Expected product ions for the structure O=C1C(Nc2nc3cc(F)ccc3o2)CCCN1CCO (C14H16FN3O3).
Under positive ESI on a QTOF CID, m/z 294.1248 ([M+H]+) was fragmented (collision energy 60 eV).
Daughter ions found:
s (over 30%) at m/z 70.0648 [C4H8N+], 83.0295, 111.0251, 112.0761 [C6H10NO+], 114.0917 [C6H12NO+], 124.0763, 153.0467 [C7H6FN2O+].
m (5 to 30%) at m/z 108.0247 [C6H3FN+].
